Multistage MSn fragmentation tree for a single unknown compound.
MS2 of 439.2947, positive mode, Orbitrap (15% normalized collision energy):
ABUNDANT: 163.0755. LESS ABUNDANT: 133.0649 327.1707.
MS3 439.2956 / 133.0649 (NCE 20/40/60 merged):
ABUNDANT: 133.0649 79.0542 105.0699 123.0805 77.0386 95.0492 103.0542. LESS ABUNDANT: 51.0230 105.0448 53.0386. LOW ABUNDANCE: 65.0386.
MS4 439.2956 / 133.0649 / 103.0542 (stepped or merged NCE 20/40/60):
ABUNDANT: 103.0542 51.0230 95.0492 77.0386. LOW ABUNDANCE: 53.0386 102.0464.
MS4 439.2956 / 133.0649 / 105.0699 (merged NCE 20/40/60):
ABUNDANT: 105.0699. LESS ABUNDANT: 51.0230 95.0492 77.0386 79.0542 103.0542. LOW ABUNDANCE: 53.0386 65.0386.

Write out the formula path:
C27H39N2O3+, minus C18H30N2O2 gives C9H9O+, minus CH2O gives C8H7+
C27H39N2O3+, minus C18H30N2O2 gives C9H9O+, minus CO gives C8H9+
adduct: [M+H]+
formula: C27H38N2O3
class: Benzene and substituted derivatives / Benzoic acids and derivatives
smiles: CCCC(N(NC(=O)c1cccc(OC)c1CC)C(=O)c1cc(C)cc(C)c1)C(C)(C)C
name: Veledimex
